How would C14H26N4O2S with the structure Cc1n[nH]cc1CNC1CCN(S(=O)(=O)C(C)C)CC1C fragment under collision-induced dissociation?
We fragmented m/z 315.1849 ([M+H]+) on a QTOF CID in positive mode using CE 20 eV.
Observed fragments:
m/z,Intensität,Zuordnung
315.186,2.4,C14H27N4O2S+
221.133,100.0,C9H21N2O2S+
204.106,14.0,C9H18NO2S+
162.059,7.3,C6H12NO2S+
98.097,2.4,C6H12N+
95.061,45.3,C5H7N2+
CCS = 171.8
